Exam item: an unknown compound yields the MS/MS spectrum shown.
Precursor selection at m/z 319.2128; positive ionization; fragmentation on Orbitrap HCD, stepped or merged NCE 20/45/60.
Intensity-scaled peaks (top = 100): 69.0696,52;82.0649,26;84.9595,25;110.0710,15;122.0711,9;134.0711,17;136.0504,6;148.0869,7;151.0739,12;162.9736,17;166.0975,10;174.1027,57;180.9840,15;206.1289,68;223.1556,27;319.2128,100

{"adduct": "[M+H]+", "neutral_mass": "318.2056", "precursor_ion": "C17H27N4O2+", "fragments": "206.1289 C11H16N3O+, 174.1027 C10H12N3+, 69.0696 C5H9+", "formula": "C17H26N4O2", "rdbe": "7", "groups": "amide, methoxy, aniline nitrogen, pyrrolidine, pyrimidine", "smiles": "COC1CC(CNC(=O)C2CCCC2)N(c2cc(C)ncn2)C1"}
